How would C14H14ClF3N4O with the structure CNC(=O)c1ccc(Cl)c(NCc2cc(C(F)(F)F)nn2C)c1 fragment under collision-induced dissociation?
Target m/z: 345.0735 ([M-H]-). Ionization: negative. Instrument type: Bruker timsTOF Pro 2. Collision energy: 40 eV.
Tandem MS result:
mass:138.011 i:100 annotation:C7H5ClN-
mass:195.033 i:22 annotation:C9H8ClN2O-
mass:79.030 i:16 annotation:C4H3N2-
mass:149.033 i:14 annotation:C5H4F3N2-
mass:68.996 i:9 annotation:CF3-
mass:111.000 i:4
CCS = 177.8
